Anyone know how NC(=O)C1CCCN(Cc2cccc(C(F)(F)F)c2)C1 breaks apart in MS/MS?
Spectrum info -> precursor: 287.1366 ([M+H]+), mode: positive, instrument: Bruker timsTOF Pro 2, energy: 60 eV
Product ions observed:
**s (>30%)** 109.045 [C7H6F+], 159.042 [C8H6F3+]
**m (5-30%)** 83.029, 99.023 [C8H3+], 119.030 [C8H4F+], 139.036 [C8H5F2+]
**w (<5%)** 89.038 [C7H5+], 147.036
